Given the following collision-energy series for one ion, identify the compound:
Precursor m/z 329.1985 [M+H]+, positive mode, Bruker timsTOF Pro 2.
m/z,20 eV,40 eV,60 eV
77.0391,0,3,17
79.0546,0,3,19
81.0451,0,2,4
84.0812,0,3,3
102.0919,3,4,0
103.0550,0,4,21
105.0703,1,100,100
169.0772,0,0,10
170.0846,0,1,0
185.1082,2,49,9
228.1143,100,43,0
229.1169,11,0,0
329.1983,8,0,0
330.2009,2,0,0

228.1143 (C13H14N3O+) is most intense at low collision energy but is overtaken by 105.0703 (C8H9+) at high collision energy.
FORMULA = C18H24N4O2
SMILES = O=C(NCc1nccn1CCc1ccccc1)N1CCCC(O)C1
